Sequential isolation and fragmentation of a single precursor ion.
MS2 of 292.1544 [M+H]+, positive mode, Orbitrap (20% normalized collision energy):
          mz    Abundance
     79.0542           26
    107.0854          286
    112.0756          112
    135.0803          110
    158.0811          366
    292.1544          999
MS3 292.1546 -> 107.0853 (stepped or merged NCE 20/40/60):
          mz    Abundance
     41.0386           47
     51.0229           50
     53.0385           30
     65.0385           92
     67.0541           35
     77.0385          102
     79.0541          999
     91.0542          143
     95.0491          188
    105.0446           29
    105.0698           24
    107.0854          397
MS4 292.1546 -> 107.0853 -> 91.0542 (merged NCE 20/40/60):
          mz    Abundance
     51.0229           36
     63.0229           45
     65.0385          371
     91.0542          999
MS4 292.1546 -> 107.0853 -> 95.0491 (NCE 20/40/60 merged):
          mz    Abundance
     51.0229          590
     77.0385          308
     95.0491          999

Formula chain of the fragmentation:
C16H22NO4+ -(C8H11NO4)-> C8H11+ -(CH4)-> C7H7+
Formula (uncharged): C16H21NO4. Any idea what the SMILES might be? C1COC2CC(C(=O)O)N(C(=O)C3CC4C=CC3CC4)C12.
